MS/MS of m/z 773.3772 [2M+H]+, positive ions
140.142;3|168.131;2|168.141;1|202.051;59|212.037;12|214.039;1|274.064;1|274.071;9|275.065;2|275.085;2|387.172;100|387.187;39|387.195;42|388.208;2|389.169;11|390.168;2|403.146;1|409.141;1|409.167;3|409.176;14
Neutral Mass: 386.1842
Formula: C21H26N2O5
Fragments: 274.071 C14H12NO5+; 202.051 C11H8NO3+; 140.142 C9H18N+
Smiles: CC(OC(=O)c1cccc(N2C(=O)CCC2=O)c1)C(=O)NCC1CCCCC1
Name: 1-[(cyclohexylmethyl)carbamoyl]ethyl 3-(2,5-dioxopyrrolidin-1-yl)benzoate
Instrument: Bruker timsTOF Pro 2
Collision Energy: stepped 20/40/60 eV
Ccs: 277.6
